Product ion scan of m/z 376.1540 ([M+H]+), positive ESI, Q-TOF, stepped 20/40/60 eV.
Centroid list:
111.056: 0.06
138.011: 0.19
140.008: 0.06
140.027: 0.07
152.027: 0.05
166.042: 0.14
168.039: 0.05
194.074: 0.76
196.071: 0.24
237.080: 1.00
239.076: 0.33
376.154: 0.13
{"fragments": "237.080 C12H14ClN2O+, 194.074 C11H13ClN+, 166.042 C9H9ClN+, 152.027 C8H7ClN+, 140.027 C7H7ClN+, 138.011 C7H5ClN+, 111.056 C5H7N2O+", "formula": "C18H22ClN5O2", "rdbe": "10", "smiles": "c1ccc(N2CCCC(NC(=O)N3CC(c4nc(C)no4)C3)C2)c(Cl)c1"}
